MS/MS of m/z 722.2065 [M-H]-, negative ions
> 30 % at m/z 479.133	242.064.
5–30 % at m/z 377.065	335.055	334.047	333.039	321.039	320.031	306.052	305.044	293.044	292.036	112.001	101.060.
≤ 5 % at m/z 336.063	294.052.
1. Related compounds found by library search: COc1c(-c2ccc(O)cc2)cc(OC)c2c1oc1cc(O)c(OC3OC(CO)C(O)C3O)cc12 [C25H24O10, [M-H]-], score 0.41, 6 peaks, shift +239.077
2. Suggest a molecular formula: C34H36F3NO13
3. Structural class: Phenylpropanoids and polyketides > Anthracyclines
4. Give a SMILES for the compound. CCCCC(=O)OCC(=O)C1(O)Cc2c(O)c3c(c(O)c2C(OC2CC(NC(=O)C(F)(F)F)C(O)C(C)O2)C1)C(=O)c1c(OC)cccc1C3=O
5. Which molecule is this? Valrubicin
6. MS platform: Orbitrap ID-X
7. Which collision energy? NCE 15/20/60 merged
